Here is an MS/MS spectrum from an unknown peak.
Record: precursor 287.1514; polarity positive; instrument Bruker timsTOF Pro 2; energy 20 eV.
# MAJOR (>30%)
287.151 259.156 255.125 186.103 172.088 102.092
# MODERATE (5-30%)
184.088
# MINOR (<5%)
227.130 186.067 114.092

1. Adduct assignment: [M+H]+
2. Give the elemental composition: C15H18N4O2
3. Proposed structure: COCCN1CCN(c2cnc3ccccc3n2)CC1=O
